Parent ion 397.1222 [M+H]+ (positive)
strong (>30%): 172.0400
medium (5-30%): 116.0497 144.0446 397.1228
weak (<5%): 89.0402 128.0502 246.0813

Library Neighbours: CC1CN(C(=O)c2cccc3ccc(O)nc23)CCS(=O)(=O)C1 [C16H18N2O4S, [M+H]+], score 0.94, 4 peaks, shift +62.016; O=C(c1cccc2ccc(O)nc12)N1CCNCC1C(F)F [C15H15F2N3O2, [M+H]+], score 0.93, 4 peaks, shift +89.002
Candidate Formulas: C21H20N2O4S (+1.4 ppm), C14H24ClF3O7 (-3.4 ppm), C12H27Cl2FN4O3S (-4.0 ppm); 181 CHNOPSFCl formulas within 10 ppm
Formula: C21H20N2O4S
Groups: amide; sulfone; benzene ring; pyridine
Smiles: O=C(Nc1cccc(S(=O)(=O)C2CCCC2)c1)c1c[nH]c2ccccc2c1=O
Instrument: Bruker timsTOF Pro 2
Collision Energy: 20/40/60 eV combined
Ccs: 189.6
